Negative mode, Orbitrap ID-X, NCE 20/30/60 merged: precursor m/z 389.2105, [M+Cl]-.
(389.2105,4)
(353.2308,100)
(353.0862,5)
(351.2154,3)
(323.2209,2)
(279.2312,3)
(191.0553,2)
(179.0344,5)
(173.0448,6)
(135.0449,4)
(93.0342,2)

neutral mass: 354.2406
candidate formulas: C21H38S2 (-1.1 ppm), C11H28F2N10O (-1.3 ppm), C20H34O5 (+1.3 ppm); 12 CHNOPSFCl formulas within 5 ppm
formula: C20H34O5
fragments: 353.2308 C20H33O5-; 135.0449 C8H7O2-
neutral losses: ClH (hydrogen chloride) to 353.2308
class: Prenol lipids / Diterpenoids
smiles: CC1CCC2(CO)C(C(=O)O)=CCCC2C1(C)CCC(CO)CCO
